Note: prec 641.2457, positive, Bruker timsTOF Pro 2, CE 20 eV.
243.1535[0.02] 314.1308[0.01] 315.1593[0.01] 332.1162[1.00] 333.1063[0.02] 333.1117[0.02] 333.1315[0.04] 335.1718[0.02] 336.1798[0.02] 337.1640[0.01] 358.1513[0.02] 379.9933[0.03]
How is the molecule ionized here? [2M+Na]+
Determine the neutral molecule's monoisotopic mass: 309.1277
Provide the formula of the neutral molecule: C18H16FN3O
